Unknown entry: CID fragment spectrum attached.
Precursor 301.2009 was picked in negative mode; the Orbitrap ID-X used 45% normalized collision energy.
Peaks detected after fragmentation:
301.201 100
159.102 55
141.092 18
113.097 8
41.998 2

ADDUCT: [M-H]-
FRAGMENTS: 159.102 C8H15O3-; 141.092 C8H13O2-; 113.097 C7H13O-
FORMULA: C16H30O5
RDBE: 2
SMILES: CC(C)(CCCCOCCCCC(C)(C)C(=O)O)C(=O)O
NAME: Gemcabene
